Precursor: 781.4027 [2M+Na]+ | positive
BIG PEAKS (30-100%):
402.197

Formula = C20H27F2N3O2
Instrument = Bruker timsTOF Pro 2
Collision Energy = 40 eV
Ccs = 266.4
